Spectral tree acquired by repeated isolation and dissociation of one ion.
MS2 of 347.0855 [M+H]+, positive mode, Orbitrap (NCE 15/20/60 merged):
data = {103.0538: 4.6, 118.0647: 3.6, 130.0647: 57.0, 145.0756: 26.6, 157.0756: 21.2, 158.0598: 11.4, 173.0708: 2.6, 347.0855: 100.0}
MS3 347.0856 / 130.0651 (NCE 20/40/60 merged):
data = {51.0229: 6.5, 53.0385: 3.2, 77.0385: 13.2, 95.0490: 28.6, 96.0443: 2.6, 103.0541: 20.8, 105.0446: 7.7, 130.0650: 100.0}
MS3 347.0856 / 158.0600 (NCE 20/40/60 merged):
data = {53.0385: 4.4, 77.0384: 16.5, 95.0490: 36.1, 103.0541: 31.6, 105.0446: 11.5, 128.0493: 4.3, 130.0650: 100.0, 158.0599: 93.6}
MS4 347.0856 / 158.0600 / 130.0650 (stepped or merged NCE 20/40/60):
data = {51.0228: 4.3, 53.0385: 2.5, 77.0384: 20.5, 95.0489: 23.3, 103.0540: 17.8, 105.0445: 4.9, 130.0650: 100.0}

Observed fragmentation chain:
C17H16FN2O3S+, minus C8H8FNO3S gives C9H8N+
C17H16FN2O3S+, minus C7H8FNO2S gives C10H8NO+, minus CO gives C9H8N+
What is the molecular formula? C17H15FN2O3S
Give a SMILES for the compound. Cc1cc(F)ccc1S(=O)(=O)NCc1cccnc1-c1ccco1
